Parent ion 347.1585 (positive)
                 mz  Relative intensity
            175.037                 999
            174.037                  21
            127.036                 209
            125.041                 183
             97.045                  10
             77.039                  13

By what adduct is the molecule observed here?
[M+H]+
Possible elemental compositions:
C11H27FN4O3S2 (+1.0 ppm), C16H21F3N2O3 (+2.3 ppm), C11H19F5N6O (-8.2 ppm), C15H27N2O3PS (+9.3 ppm), C15H29Cl2FO3 (+10.0 ppm); 66 CHNOPSFCl formulas within 10 ppm
Deduce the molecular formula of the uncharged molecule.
C16H21F3N2O3
What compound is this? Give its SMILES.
CC(=O)NC(C)C(=O)NCc1ccc(OC(C)C)cc1C(F)(F)F
Which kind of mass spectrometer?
Bruker timsTOF Pro 2
Collision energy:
60 eV
Collision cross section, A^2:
182.6
